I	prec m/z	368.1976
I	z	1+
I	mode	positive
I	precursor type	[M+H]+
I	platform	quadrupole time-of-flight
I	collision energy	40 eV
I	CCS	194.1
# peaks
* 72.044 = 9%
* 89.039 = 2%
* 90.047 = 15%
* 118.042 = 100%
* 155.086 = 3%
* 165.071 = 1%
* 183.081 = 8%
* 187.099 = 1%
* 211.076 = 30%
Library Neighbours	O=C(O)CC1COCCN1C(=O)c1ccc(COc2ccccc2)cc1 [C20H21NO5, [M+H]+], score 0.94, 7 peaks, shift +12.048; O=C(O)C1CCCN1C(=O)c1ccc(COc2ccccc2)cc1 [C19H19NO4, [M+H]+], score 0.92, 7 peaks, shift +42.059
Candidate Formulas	C16H28F3N3OS (-0.5 ppm), C21H25N3O3 (+2.0 ppm), C15H26N7O2P (+4.8 ppm), C18H35Cl2NS (+9.8 ppm); 49 CHNOPSFCl formulas within 10 ppm
Formula	C21H25N3O3
Precursor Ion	C21H26N3O3+
Smiles	CN(C)C(=O)N1CCN(C(=O)c2ccc(COc3ccccc3)cc2)CC1
